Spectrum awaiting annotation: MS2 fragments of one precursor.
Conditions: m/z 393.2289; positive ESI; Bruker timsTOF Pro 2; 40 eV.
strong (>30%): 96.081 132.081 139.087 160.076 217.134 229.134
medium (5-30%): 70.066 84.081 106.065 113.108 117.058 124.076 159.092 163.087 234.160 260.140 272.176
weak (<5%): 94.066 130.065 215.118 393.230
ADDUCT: [M+H]+
NEUTRAL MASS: 392.2212
PRECURSOR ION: C23H29N4O2+
FRAGMENTS: 160.076 C10H10NO+; 132.081 C9H10N+; 96.081 C6H10N+
DIAGNOSTIC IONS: 84.081 = tetrahydropyridinium (piperidine type)
FORMULA: C23H28N4O2
RDBE: 12
GROUPS: amide; tertiary amine; benzene ring; pyridine; piperidine
SMILES: O=C(CN1CCC(NC(=O)C2CCCc3cccnc32)CC1)Nc1ccccc1
